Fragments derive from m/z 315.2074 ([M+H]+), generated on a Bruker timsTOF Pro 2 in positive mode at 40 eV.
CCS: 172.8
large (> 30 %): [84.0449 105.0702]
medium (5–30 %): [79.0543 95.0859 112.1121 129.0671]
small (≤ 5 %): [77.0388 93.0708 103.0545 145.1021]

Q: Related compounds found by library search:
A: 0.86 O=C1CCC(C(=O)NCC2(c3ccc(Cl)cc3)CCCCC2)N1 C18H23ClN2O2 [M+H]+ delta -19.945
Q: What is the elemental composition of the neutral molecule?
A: C19H26N2O2
Q: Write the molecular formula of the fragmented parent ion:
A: C19H27N2O2+
Q: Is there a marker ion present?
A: 77.0388 = phenyl
Q: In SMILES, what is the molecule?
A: Cc1ccccc1C1(CNC(=O)C2CCC(=O)N2)CCCCC1
